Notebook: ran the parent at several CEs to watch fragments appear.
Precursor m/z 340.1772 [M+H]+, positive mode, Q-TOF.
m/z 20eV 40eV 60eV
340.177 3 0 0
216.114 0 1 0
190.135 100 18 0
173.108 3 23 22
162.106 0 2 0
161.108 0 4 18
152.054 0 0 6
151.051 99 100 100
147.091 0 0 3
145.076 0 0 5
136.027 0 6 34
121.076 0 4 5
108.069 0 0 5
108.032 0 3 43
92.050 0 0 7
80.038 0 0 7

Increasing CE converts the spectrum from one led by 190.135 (C11H16N3+) to one led by 151.051 (C7H7N2O2+).
Question: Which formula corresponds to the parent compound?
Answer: C18H21N5O2
Question: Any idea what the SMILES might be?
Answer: COc1cncc(NC(=O)N2Cc3cccnc3N3CCCC3C2)c1
